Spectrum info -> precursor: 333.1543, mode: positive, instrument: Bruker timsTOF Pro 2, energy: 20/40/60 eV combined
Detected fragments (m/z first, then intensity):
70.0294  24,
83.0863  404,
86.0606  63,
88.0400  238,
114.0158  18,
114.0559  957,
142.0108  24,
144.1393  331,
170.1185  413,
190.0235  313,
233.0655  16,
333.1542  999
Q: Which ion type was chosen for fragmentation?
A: [M+H]+
Q: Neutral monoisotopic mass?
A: 332.1460
Q: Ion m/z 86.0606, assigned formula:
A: C4H8NO+
Q: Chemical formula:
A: C14H19F3N4O2
Q: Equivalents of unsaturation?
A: 6
Q: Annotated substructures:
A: urea, morpholine, trifluoromethyl
Q: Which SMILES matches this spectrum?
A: CC(C)CC1COCCN1C(=O)Nc1ccc(C(F)(F)F)nn1
